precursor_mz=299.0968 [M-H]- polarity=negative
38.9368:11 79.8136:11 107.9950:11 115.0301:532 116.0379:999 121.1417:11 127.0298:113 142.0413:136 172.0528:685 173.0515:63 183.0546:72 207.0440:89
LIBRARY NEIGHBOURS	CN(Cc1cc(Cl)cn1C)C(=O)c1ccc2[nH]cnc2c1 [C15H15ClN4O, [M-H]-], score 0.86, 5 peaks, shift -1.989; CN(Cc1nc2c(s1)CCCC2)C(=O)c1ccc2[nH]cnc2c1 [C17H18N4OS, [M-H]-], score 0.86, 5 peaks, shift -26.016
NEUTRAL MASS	300.1045
CANDIDATE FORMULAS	C15H16N4OS (-1.4 ppm), C10H20O10 (-5.2 ppm), C12H23ClFO3P (-5.5 ppm), C13H23Cl2FO2 (-6.1 ppm), C12H17ClF4N2 (+8.1 ppm); 40 CHNOPSFCl formulas within 10 ppm
FORMULA	C15H16N4OS
SMILES	CCc1ncc(CN(C)C(=O)c2ccc3[nH]cnc3c2)s1
NAME	N-[(2-ethyl-1,3-thiazol-5-yl)methyl]-N-methyl-1H-1,3-benzodiazole-5-carboxamide
INSTRUMENT	Bruker timsTOF Pro 2
COLLISION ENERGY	60 eV
CCS	185.6
